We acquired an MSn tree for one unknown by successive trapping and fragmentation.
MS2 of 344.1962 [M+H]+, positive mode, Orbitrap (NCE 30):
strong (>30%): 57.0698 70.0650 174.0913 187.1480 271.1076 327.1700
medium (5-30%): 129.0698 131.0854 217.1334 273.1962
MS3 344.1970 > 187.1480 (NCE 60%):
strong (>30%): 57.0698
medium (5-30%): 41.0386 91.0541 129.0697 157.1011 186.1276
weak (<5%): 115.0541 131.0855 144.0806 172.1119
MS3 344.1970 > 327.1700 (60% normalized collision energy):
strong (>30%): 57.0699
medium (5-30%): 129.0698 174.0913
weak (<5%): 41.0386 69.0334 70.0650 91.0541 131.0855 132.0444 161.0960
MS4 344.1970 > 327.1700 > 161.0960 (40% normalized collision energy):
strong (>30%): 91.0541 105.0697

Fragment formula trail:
C19H26N3O3+ -(C5H7N3O3)-> C14H19+
C19H26N3O3+ -(H3N)-> C19H23N2O3+
Anyone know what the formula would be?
C19H25N3O3
Annotated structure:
C1CCN(C(=O)CC2NC(=O)NC2=O)C1c1ccc(C(C)(C)C)cc1
